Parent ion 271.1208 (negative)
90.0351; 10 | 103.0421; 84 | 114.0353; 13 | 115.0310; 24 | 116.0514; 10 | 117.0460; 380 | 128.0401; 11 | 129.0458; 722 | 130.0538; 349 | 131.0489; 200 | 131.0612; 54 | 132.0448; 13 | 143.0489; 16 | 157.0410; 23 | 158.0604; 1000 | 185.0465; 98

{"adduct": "[M-H]-", "candidate_formulas": "C14H16N4O2 (+2.8 ppm), C12H21N2O3P (-3.3 ppm), C9H17ClN8 (+5.9 ppm), C11H20N4O2S (-9.6 ppm); 19 CHNOPSFCl formulas within 10 ppm", "formula": "C14H16N4O2", "smiles": "O=C(Nc1ccc(-c2nnc[nH]2)cc1)C1CCOCC1", "instrument": "Bruker timsTOF Pro 2", "collision_energy": "60 eV", "ccs": "169.7"}
